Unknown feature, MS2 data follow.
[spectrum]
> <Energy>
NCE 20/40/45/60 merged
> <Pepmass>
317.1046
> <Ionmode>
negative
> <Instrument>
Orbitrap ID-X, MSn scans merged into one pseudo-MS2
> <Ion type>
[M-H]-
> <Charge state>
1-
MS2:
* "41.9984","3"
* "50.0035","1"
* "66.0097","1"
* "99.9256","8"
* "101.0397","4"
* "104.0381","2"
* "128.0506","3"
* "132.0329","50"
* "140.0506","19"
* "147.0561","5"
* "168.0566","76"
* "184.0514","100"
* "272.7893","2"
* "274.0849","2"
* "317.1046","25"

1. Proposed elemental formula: C18H14N4O2
2. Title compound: 3-(2-methoxyphenyl)-5-(3-phenyl-1H-pyrazol-5-yl)-1,2,4-oxadiazole
3. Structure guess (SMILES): COc1ccccc1-c1noc(-c2cc(-c3ccccc3)n[nH]2)n1
